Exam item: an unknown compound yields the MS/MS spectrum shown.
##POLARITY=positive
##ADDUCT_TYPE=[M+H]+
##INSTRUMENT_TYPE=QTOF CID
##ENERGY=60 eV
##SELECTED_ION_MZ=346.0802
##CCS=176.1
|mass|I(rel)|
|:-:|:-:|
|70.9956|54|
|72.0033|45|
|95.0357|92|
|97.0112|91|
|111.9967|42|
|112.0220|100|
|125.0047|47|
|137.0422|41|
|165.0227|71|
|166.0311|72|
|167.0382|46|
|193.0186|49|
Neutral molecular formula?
C15H15N5OS2
Proposed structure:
Cc1nc(-c2nnc[nH]2)sc1C(=O)N1CCCC1c1cccs1
Identify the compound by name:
3-{4-methyl-5-[2-(thiophen-2-yl)pyrrolidine-1-carbonyl]-1,3-thiazol-2-yl}-4H-1,2,4-triazole
